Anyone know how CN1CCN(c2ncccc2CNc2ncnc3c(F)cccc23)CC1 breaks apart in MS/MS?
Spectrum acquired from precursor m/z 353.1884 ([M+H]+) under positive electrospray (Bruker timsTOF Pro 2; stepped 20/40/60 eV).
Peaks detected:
|| Ion m/z || Abund || ion ||
|| 82.066 || 13 || C5H8N+ ||
|| 83.061 || 3 || C4H7N2+ ||
|| 92.050 || 9 || C6H6N+ ||
|| 97.076 || 3 || C5H9N2+ ||
|| 98.084 || 7 || C5H10N2+ ||
|| 109.076 || 12 || C6H9N2+ ||
|| 121.077 || 5 || C7H9N2+ ||
|| 133.077 || 40 || C8H9N2+ ||
|| 147.092 || 5 || C9H11N2+ ||
|| 159.092 || 7 || C10H11N2+ ||
|| 162.103 || 2 || C9H12N3+ ||
|| 175.111 || 8 ||  ||
|| 190.134 || 100 || C11H16N3+ ||
|| 353.189 || 14 || C19H22FN6+ ||
Collision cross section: 179.5
